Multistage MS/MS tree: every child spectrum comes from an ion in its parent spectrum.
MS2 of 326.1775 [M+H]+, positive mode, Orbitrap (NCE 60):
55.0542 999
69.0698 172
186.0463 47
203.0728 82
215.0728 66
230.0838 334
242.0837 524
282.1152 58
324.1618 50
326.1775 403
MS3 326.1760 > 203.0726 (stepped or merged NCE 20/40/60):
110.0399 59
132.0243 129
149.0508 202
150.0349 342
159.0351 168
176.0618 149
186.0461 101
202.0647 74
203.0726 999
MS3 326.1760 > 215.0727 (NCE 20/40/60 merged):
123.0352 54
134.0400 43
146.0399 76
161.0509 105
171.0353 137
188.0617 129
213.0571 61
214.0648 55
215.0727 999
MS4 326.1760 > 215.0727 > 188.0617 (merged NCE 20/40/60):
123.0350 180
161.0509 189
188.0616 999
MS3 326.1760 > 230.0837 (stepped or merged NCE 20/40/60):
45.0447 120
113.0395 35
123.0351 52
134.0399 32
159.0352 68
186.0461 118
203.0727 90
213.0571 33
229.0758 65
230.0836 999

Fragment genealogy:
C18H21FN5+ -(C7H13N)-> C11H8FN4+ -(CHN)-> C10H7FN3+
C18H21FN5+ -(C7H12)-> C11H9FN5+
FORMULA	C18H20FN5
SMILES	CC1CC(C)CN(c2ncnc3c2cnn3-c2ccc(F)cc2)C1
